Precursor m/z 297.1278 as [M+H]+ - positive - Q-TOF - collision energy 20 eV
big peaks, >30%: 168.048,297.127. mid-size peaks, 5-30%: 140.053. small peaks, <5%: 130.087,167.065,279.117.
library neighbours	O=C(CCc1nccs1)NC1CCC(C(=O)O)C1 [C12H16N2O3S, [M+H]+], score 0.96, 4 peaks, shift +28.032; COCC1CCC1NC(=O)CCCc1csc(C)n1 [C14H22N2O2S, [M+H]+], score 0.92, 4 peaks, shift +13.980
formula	C14H20N2O3S
fragments	279.117 C14H19N2O2S+; 168.048 C8H10NOS+; 167.065 C8H11N2S+; 140.053 C7H10NS+
neutral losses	H2O (water) to 279.117
smiles	Cc1nc(CCCC(=O)NC2CCC(C(=O)O)C2)cs1
